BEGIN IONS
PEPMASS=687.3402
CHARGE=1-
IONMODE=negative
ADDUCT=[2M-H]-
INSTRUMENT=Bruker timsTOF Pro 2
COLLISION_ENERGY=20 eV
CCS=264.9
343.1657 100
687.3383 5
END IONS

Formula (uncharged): C19H24N2O4
Which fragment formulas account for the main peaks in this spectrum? 343.1657 C19H23N2O4-
